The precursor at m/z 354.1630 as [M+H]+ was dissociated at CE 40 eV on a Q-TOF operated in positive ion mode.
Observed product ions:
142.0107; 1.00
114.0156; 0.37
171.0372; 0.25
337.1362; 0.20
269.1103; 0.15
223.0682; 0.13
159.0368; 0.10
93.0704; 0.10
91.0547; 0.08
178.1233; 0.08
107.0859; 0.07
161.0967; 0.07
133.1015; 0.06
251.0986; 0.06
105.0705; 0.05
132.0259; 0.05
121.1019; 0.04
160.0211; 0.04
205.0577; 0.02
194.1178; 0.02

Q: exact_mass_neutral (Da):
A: 353.1551
Q: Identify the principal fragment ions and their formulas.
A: 171.0372 C7H5F2N2O+; 142.0107 C6H2F2NO+; 114.0156 C5H2F2N+
Q: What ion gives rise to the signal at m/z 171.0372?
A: C7H5F2N2O+
Q: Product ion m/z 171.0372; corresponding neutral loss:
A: C10H17NO2
Q: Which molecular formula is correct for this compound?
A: C17H21F2N3O3
Q: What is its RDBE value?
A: 8
Q: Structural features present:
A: amide; pyridine; piperidine; aryl fluoride
Q: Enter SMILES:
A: N1(C(=O)c2ncc(F)cc2F)CCC(CC2OCCC2C(N)=O)CC1
